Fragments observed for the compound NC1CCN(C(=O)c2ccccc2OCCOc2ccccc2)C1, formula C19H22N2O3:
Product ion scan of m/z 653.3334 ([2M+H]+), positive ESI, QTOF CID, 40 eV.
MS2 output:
pk 327.1700 1.000; pk 241.0847 0.153; pk 123.0456 0.079; pk 289.0863 0.040; pk 119.0471 0.027
CCS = 245.1
